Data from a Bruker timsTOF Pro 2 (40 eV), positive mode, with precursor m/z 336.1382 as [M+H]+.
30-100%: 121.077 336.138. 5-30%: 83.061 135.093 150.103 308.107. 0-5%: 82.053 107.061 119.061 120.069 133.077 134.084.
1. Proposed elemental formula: C16H21N3O3S
2. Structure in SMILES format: CCOc1cccc(S(=O)(=O)NCC2CCn3ccnc3C2)c1
3. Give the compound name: 3-ethoxy-N-({5H,6H,7H,8H-imidazo[1,2-a]pyridin-7-yl}methyl)benzene-1-sulfonamide
